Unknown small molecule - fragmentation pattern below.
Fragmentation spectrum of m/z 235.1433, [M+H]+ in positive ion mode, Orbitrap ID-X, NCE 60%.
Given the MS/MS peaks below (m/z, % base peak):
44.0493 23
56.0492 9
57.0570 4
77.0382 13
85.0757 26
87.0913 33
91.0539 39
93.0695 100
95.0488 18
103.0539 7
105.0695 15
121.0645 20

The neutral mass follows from [M+H]+ as 235.1433 - 1.0073 = 234.1360 Da.
Tolerance 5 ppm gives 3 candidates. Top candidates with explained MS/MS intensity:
C8H19ClN6 +0.2 ppm, 31%
C6H15FN8O +3.2 ppm, 96%
C13H18N2O2 -3.4 ppm, 100%
Of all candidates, C13H18N2O2 explains the product ions best (-3.4 ppm, RDBE 6).
Reading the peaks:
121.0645 C8H9O+, loss of C5H10N2O
105.0695 C8H9+, loss of C5H10N2O2
93.0695 C7H9+, loss of C6H10N2O2
91.0539 C7H7+, loss of C6H12N2O2; benzyl/tropylium
87.0913 C4H11N2+, loss of C9H8O2
85.0757 C4H9N2+, loss of C9H10O2
77.0382 C6H5+, loss of C7H14N2O2; phenyl
56.0492 C3H6N+, loss of C10H13NO2
44.0493 C2H6N+, loss of C11H13NO2
Solution: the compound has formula C13H18N2O2 and SMILES Cc1cccc(C(C(=O)O)N2CCNCC2)c1.
